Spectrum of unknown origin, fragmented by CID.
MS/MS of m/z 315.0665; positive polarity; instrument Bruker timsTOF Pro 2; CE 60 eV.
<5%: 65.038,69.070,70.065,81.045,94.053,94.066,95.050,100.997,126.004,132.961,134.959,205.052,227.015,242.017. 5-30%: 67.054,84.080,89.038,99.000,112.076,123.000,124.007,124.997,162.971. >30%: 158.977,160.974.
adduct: [M+H]+
formula: C14H16Cl2N2O2
smiles: C1CCC(=O)NC1CNC(=O)Cc1cc(Cl)ccc1Cl
name: 2-(2,5-dichlorophenyl)-N-{[(2R)-6-oxopiperidin-2-yl]methyl}acetamide
